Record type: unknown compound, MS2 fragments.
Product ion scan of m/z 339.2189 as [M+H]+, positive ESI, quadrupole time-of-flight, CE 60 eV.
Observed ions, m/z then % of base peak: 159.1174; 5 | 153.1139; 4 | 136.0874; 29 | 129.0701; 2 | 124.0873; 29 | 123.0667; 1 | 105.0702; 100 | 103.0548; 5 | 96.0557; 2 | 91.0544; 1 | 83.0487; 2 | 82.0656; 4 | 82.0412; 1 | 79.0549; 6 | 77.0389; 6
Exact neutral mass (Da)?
338.2107
Which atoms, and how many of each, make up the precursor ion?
C20H27N4O+
Formula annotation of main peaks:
136.0874 C7H10N3+, 124.0873 C6H10N3+, 105.0702 C8H9+
Assignment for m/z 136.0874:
C7H10N3+
Which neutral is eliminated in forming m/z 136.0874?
C13H17NO
Fingerprint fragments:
77.0389 = phenyl
Neutral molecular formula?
C20H26N4O
Rings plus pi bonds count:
10
Which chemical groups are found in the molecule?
amide, benzene ring
SMILES:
Cc1cccc(C2(C(=O)NCc3nnc4n3CCCC4)CCCC2)c1
